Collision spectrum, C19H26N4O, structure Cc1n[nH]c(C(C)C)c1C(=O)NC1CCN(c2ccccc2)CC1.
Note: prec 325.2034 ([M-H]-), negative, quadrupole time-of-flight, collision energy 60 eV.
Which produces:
'123.0923' '100'
'107.0620' '21'
'108.0694' '19'
'81.0458' '4'
'132.0561' '2'
